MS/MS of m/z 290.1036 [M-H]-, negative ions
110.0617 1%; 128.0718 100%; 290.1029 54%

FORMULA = C15H17NO5
FRAGMENTS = 128.0718 C6H10NO2-
RDBE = 8
SMILES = O=C(Cc1ccc2c(c1)OCO2)NC1CCC(C(=O)O)C1
INSTRUMENT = Bruker timsTOF Pro 2
COLLISION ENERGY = 20/40/60 eV combined
CCS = 170.2
